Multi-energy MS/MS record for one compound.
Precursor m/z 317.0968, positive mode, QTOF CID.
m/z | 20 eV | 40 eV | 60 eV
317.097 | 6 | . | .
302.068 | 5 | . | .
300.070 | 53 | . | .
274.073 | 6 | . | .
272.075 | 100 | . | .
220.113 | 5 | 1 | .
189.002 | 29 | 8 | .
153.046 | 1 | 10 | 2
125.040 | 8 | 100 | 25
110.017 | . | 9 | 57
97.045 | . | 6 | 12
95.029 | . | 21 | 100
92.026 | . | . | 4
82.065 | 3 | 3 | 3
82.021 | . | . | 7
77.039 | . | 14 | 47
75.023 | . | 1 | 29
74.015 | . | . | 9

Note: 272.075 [C12H15FNO3S+] is the top peak at low CE, replaced by 95.029 [C6H4F+] once the energy is high.
Give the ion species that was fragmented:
[M+H]+
Note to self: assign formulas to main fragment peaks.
300.070 C13H15FNO4S+, 272.075 C12H15FNO3S+, 189.002 C7H6FO3S+, 125.040 C7H6FO+, 110.017 C6H3FO+, 97.045 C6H6F+, 95.029 C6H4F+, 77.039 C6H5+
State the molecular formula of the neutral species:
C13H17FN2O4S
Elucidated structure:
N1(S(=O)(=O)c2ccc(F)c(OC)c2)CC(C)C(C(N)=O)C1
